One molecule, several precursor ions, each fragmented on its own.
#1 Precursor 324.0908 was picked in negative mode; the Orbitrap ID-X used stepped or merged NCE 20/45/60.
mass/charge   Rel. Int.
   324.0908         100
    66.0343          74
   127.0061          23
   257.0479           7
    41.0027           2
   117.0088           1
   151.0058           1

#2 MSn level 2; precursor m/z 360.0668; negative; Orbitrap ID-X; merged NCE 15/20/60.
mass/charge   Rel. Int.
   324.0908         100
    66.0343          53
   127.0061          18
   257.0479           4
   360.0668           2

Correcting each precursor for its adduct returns 325.0981 from 324.0908 as [M-H]-; 325.0974 from 360.0668 as [M+Cl]-.
formula: C18H16ClN3O
fragments: from the [M+Cl]- precursor, 324.0908 C18H15ClN3O-; 257.0479 C14H10ClN2O-; 66.0343 C4H4N-
name: EiM08-39230
smiles: O=C(CC(c1ccccc1)n1cccc1)Nc1ccc(Cl)nc1
